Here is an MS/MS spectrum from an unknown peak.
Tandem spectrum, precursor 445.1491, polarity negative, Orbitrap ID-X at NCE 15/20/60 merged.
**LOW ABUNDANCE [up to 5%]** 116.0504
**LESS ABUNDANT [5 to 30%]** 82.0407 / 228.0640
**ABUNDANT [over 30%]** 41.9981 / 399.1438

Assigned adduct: [M+HCOO]-. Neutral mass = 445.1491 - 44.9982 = 400.1509 Da.
67 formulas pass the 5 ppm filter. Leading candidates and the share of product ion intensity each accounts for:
C19H16N10O +0.1 ppm, 100%
C21H19F3N4O -0.5 ppm, 100%
C19H24N6S2 +1.3 ppm, 100%
Product-ion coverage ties C21H19F3N4O with C19H16N10O; formula assigned as C21H19F3N4O (-0.5 ppm, RDBE 13).
Taking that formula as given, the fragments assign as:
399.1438 C21H18F3N4O-, loss of formic acid from the adduct (CH2O2)
228.0640 C11H9F3NO-, loss of C11H11N3O2
82.0407 C3H4N3-, loss of C19H16F3NO3
41.9981 CNO-, loss of C21H20F3N3O2; cyanate
Structure: Cc1nc(C(NC(=O)C2CC2c2ccc(C(F)(F)F)cc2)c2ccccc2)n[nH]1 (C21H19F3N4O).
